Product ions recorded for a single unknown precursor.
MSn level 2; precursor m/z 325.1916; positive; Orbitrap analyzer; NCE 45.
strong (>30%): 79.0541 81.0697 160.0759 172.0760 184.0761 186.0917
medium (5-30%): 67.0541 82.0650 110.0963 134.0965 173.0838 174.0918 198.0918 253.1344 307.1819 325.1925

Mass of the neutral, [M+H]+ basis: 325.1916 - 1.0073 = 324.1843 Da
Only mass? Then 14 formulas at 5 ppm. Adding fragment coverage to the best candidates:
C11H26FN6O2P +1.3 ppm, 76%
C20H24N2O2 +1.7 ppm, 100%
C10H22F2N8O2 +2.9 ppm, 86%
C15H25ClN6 +4.3 ppm, 95%
C20H24N2O2 accounts for m/z 307.1819 as C20H23N2O+, something the runner-up C15H25ClN6 cannot do.
We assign C20H24N2O2, which fits the MS/MS peaks best (+1.7 ppm; RDBE = 10).
Given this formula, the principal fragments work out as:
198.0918 C13H12NO+, loss of C7H13NO
186.0917 C12H12NO+, loss of C8H13NO
184.0761 C12H10NO+, loss of C8H15NO
172.0760 C11H10NO+, loss of C9H15NO
160.0759 C10H10NO+, loss of C10H15NO
81.0697 C6H9+, loss of C14H16N2O2
79.0541 C6H7+, loss of C14H18N2O2
Fragments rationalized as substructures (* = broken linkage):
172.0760 *C(*)c1ccnc2ccc(OC)cc12
160.0759 *c1ccnc2ccc(OC)cc12
Conclusion: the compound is C=CC1CN2CCC1CC2C(O)c1ccnc2ccc(OC)cc12, formula C20H24N2O2.
Which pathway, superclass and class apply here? Alkaloids > Tryptophan alkaloids
Source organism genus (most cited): Cinchona
